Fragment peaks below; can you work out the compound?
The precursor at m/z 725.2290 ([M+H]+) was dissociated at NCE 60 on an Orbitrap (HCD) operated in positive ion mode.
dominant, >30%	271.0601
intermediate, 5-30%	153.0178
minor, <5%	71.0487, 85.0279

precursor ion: C33H41O18+
formula: C33H40O18
rdbe: 14
class: Flavonoids / Flavonoid glycosides
smiles: CC1OC(OCC2OC(Oc3cc(O)c4c(=O)cc(-c5ccc(O)cc5)oc4c3)C(OC3OC(C)C(O)C(O)C3O)C(O)C2O)C(O)C(O)C1O
name: Ligustroflavone
